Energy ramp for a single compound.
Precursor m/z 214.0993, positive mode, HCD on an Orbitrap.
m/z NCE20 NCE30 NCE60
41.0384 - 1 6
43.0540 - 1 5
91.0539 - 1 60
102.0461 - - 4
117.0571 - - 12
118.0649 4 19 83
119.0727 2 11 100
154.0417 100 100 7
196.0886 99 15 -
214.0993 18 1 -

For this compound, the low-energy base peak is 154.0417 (C8H9ClN+) and the high-energy base peak is 119.0727 (C8H9N+).
Ionization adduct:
[M+H]+
Major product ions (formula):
196.0886 C11H15ClN+; 154.0417 C8H9ClN+; 119.0727 C8H9N+; 118.0649 C8H8N+; 117.0571 C8H7N+; 91.0539 C7H7+
Formula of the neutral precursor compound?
C11H16ClNO
Structure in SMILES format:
CC(C)NCC(O)c1ccccc1Cl
Name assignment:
Clorprenaline
